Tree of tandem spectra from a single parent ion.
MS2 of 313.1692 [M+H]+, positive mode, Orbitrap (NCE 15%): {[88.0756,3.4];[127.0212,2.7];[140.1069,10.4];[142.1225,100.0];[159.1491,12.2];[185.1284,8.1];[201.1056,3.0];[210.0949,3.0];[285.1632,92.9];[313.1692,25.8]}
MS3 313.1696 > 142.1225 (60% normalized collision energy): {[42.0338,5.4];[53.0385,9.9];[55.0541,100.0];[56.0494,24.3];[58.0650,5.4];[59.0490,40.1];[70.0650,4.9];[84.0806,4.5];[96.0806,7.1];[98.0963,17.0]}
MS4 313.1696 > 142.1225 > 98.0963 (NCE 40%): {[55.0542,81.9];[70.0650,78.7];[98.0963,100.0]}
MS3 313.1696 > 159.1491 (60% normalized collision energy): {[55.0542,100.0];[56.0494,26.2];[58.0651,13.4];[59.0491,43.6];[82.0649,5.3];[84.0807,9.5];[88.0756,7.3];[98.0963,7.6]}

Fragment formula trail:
C14H25N4O2S+ -(C6H9N3OS)-> C8H16NO+ -(C2H4O)-> C6H12N+
C14H25N4O2S+ -(C6H6N2OS)-> C8H19N2O+
What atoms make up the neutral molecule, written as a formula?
C14H24N4O2S
Report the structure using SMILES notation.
CCCc1nnsc1C(=O)NC1CCN(CCOC)CC1
